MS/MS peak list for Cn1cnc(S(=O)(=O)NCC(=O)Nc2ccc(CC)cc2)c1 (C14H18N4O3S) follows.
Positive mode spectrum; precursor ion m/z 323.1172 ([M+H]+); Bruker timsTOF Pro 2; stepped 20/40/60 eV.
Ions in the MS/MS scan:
81.045 33 C4H5N2+
82.053 80 C4H6N2+
83.060 87 C4H7N2+
106.065 3 C7H8N+
120.081 7 C8H10N+
122.096 5 C8H12N+
129.012 4 C4H5N2OS+
132.081 5 C9H10N+
145.007 32 C4H5N2O2S+
147.023 12
163.018 10
174.034 100
176.030 6
202.029 4
241.064 5 C10H13N2O3S+
323.118 85 C14H19N4O3S+
